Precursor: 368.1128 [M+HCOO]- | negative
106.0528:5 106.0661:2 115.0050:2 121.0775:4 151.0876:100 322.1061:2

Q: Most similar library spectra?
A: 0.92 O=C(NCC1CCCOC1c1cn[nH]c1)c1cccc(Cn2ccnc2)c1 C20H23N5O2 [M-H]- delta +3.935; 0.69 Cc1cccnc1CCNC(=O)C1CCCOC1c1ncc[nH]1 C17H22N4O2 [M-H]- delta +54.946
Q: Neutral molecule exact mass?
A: 323.1149
Q: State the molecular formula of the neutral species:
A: C14H18ClN5O2
Q: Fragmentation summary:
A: 151.0876 C8H11N2O-; 121.0775 C7H9N2-
Q: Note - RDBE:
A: 8
Q: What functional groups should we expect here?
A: amide; pyrazole; aryl chloride
Q: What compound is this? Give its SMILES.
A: Cn1cc(Cl)c(CNC(=O)C2CCCOC2c2cn[nH]c2)n1
Q: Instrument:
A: Bruker timsTOF Pro 2
Q: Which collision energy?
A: 40 eV
Q: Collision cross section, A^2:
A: 179.4
